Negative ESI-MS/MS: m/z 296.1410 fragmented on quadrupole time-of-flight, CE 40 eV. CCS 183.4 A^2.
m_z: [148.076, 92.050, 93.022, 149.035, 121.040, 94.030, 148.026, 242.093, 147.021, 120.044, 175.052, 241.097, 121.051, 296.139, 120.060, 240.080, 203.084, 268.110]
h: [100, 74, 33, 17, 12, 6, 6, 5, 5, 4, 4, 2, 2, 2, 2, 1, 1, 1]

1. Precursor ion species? [M-H]-
2. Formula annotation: C17H19N3O2
3. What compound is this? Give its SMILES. Cc1cncc(C(=O)NCc2ccnc(OC3CCC3)c2)c1
